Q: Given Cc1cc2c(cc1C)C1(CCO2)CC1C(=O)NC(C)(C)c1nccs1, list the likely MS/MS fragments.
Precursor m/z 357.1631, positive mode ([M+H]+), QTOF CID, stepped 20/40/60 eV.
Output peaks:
#mz,rel_int,annotation
357.1638,16,C20H25N2O2S+
232.1343,7,C14H18NO2+
215.1076,49,C14H15O2+
200.0840,43,C13H12O2+
199.0766,3,C13H11O2+
197.0970,2,C14H13O+
187.1128,12,C13H15O+
185.0627,18,
182.0735,3,C13H10O+
173.0966,6,C12H13O+
172.0890,9,C12H12O+
171.0815,2,C12H11O+
159.1176,3,C12H15+
159.0813,6,C11H11O+
157.0654,3,C11H9O+
143.0647,2,C6H11N2S+
129.0705,4,C10H9+
126.0380,100,C6H8NS+
98.0065,3,
86.0063,2,C3H4NS+
Collision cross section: 177.5
